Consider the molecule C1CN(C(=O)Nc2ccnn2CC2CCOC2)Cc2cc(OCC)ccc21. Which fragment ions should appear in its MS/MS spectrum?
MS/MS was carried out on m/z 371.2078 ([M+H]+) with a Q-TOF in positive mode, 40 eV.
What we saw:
(194.0935, 100)
(176.0726, 14)
(204.1029, 8)
(158.0611, 5)
(178.1238, 4)
(149.0973, 3)
(133.0655, 3)
(110.0355, 3)
(122.0357, 2)
